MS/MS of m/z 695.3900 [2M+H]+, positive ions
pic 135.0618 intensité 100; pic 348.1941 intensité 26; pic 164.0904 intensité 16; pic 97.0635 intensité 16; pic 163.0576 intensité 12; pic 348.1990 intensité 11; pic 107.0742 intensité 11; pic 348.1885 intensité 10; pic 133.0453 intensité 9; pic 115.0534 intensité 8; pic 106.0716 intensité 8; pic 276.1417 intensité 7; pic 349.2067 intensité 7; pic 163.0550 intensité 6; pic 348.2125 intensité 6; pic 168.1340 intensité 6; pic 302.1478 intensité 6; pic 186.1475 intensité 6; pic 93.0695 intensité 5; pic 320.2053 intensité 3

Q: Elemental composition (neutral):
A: C20H26FNO3
Q: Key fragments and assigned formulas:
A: 133.0453 C9H6F+; 115.0534 C9H7+; 97.0635 C6H9O+
Q: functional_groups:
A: amide; alcohol; benzene ring; piperidine; aryl fluoride
Q: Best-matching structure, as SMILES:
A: c1(F)ccccc1C1(C(=O)N2CCC3(CC2)C(O)CC3OCC)CC1
Q: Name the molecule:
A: 3-ethoxy-7-[1-(2-fluorophenyl)cyclopropanecarbonyl]-7-azaspiro[3.5]nonan-1-ol
Q: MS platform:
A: Bruker timsTOF Pro 2
Q: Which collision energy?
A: 60 eV
Q: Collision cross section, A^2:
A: 265.6
